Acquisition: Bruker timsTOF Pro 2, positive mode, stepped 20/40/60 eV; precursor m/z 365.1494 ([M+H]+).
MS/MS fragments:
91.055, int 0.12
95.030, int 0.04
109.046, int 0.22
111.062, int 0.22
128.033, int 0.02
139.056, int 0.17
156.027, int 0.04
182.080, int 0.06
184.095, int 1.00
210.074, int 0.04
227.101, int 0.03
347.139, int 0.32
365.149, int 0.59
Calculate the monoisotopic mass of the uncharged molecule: 364.1410. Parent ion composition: C16H21F4N2O3+. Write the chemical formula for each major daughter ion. 347.139 C16H19F4N2O2+; 210.074 C8H11F3NO2+; 184.095 C7H13F3NO+; 182.080 C7H11F3NO+; 156.027 C4H5F3NO2+; 95.030 C3H5F2O+. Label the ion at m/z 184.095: C7H13F3NO+. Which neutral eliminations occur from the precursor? H2O (water) to 347.139. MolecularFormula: C16H20F4N2O3. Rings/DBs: 6. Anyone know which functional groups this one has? alcohol, urea, benzene ring, morpholine, trifluoromethyl, aryl fluoride. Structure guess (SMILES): CC1(C)CN(C(=O)NCc2ccc(CO)c(F)c2)CC(C(F)(F)F)O1.
